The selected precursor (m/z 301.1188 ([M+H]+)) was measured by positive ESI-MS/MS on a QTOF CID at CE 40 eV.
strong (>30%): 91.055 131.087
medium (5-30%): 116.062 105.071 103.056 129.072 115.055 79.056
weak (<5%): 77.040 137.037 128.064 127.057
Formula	C16H16N2O4
Name	rac-methyl 5-{[(1R,2R)-2-phenylcyclobutyl]carbamoyl}-1,2-oxazole-3-carboxylate
Smiles	c1(C(=O)NC2CCC2c2ccccc2)cc(C(=O)OC)no1
